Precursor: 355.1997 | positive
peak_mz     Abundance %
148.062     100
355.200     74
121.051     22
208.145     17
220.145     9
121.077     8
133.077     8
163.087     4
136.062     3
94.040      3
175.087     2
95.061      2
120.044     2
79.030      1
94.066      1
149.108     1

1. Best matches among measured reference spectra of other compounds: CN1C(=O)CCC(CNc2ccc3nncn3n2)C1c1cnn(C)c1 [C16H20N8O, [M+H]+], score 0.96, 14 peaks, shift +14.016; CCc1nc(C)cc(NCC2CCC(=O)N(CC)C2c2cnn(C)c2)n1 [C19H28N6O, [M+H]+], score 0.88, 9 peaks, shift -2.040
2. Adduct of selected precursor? [M+H]+
3. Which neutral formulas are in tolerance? C17H22N8O (+2.2 ppm), C13H27FN4O6 (+2.7 ppm), C18H33Cl2FO (+9.0 ppm); 43 CHNOPSFCl formulas within 10 ppm
4. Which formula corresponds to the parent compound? C17H22N8O
5. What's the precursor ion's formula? C17H23N8O+
6. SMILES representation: CCN1C(=O)CCC(CNc2ccc3nncn3n2)C1c1cnn(C)c1
7. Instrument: Bruker timsTOF Pro 2
8. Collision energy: 20/40/60 eV combined
9. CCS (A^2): 185.9
